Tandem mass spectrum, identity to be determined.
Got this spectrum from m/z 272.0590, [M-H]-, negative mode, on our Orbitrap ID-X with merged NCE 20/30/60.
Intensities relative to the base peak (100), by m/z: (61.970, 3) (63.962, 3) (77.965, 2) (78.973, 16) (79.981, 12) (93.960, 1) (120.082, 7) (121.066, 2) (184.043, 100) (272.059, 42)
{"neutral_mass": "273.0671", "precursor_ion": "C11H14NO5S-", "formula": "C11H15NO5S", "smiles": "Cc1ccc(S(=O)(=O)NCC(O)C(=O)O)c(C)c1"}
